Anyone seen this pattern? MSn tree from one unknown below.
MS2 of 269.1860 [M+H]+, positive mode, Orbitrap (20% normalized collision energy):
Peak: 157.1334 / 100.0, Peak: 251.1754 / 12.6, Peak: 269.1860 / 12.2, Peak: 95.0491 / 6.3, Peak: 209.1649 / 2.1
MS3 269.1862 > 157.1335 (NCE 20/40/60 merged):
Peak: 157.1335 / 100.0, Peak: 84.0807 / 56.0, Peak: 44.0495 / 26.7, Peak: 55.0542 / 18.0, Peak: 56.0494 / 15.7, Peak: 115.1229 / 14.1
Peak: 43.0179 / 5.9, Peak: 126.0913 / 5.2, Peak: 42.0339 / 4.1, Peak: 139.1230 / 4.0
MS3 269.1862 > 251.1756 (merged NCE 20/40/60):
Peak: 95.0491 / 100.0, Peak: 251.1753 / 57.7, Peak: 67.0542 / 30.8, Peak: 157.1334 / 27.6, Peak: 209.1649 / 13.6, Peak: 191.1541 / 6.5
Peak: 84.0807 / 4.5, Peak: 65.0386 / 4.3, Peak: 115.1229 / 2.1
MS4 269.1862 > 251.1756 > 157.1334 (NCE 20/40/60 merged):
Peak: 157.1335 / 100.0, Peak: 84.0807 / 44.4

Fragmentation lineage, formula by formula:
C14H25N2O3+ -(C6H8O2)-> C8H17N2O+
C14H25N2O3+ -(H2O)-> C14H23N2O2+ -(C6H6O)-> C8H17N2O+
Question: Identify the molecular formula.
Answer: C14H24N2O3
Question: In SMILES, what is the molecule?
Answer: CC(=O)N1CCC(CN(C)C(=O)C2(O)CCCC2)C1
